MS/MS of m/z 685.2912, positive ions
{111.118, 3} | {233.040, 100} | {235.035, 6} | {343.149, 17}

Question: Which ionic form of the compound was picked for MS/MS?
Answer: [2M+H]+
Question: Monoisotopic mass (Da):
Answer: 342.1413
Question: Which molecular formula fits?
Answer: C16H23FN2O3S
Question: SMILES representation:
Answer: c1cc(F)c(NS(C)(=O)=O)cc1C(=O)NC1(C)CCCCCC1
Question: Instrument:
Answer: Bruker timsTOF Pro 2
Question: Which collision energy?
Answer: 40 eV
Question: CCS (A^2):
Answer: 249.8
